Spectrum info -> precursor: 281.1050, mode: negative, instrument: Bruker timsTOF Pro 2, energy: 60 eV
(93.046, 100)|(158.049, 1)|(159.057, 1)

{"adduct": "[M-H]-", "formula": "C15H14N4O2", "smiles": "O=C(Nc1cccnc1)C1(C(=O)Nc2cccnc2)CC1"}
